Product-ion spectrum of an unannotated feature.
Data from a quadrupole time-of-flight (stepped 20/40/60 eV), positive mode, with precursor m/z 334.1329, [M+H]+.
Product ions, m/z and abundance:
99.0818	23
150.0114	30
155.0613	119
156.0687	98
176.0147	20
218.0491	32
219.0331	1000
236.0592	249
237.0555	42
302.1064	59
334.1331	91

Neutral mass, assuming [M+H]+: 334.1329 - 1.0073 = 333.1256 Da.
56 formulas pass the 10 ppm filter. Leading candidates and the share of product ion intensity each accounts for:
C15H19N5O2S -1.0 ppm, 99%
C17H20ClN3O2 +3.7 ppm, 99%
C15H16FN5O3 +5.7 ppm, 97%
In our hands C17H20ClN3O2 and C15H19N5O2S covered the product ions equally; we went with C17H20ClN3O2 (+3.7 ppm, RDBE 9).
Fragment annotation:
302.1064 C16H17ClN3O+, loss of methanol (CH4O)
236.0592 C11H11ClN3O+, loss of C6H10O
219.0331 C11H8ClN2O+, loss of C6H13NO
218.0491 C11H9ClN3+, loss of C6H12O2
156.0687 C10H8N2+, loss of C7H13ClNO2
Final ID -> COCC(NC(=O)c1cc(C)n(-c2ccc(Cl)cc2)n1)C1CC1 | C17H20ClN3O2
